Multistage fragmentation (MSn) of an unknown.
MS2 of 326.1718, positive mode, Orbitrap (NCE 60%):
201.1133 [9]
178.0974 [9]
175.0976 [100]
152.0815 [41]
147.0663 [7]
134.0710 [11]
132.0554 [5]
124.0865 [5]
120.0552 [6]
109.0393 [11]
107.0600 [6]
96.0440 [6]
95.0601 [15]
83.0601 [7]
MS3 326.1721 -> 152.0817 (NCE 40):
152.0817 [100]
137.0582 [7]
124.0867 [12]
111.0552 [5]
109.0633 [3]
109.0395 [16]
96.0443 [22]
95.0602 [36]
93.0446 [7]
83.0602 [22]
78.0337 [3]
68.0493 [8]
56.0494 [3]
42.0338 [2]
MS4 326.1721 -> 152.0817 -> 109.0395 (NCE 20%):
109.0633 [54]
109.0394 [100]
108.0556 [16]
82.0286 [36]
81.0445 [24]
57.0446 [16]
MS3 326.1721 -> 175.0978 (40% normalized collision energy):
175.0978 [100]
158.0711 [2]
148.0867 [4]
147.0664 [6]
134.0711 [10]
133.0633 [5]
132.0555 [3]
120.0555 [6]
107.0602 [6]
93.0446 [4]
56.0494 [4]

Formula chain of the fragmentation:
C16H20N7O+ -(C9H10N4)-> C7H10N3O+ -(C2H5N)-> C5H5N2O+
C16H20N7O+ -(C7H9N3O)-> C9H11N4+
Adduct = [M+H]+
Formula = C16H19N7O
Smiles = c1(N2CCN(c3nccc(OC)n3)CC2)nccn2nc(C)cc12
